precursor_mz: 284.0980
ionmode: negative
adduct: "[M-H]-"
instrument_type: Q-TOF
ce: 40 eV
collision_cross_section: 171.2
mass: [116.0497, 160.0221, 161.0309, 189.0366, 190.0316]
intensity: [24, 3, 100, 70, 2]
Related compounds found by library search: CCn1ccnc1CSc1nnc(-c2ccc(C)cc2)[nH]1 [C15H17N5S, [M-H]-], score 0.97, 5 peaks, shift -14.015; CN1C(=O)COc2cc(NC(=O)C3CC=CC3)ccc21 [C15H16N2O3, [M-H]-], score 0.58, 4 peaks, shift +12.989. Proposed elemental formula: C14H15N5S. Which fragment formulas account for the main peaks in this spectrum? 189.0366 C9H7N3S-. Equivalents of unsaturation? 10. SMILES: Cc1ccc(-c2nnc(SCc3nccn3C)[nH]2)cc1.
